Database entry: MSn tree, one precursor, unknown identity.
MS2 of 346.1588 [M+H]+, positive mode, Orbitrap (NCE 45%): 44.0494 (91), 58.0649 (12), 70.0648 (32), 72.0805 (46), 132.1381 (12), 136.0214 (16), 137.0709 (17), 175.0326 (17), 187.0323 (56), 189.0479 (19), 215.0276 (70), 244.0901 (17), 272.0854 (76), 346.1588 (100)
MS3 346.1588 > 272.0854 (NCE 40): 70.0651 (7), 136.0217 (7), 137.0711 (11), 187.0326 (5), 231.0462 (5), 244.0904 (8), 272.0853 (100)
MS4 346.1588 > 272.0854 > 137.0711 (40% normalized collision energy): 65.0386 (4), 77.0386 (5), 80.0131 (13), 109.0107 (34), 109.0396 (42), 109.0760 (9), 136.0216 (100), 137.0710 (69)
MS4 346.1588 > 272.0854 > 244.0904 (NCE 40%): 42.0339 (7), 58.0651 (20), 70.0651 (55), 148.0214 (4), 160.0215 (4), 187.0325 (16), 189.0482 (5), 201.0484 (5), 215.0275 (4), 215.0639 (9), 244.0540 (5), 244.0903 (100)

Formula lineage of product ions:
C18H24N3O2S+ -(C4H10O)-> C14H14N3OS+ -(C7H5NS)-> C7H9N2O+
C18H24N3O2S+ -(C4H10O)-> C14H14N3OS+ -(CO)-> C13H14N3S+
1. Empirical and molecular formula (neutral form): C18H23N3O2S
2. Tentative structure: CCCCOCCCN1CC(=O)C(c2nc3ccccc3s2)=C1N
3. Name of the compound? (Chimeric precursor selection)
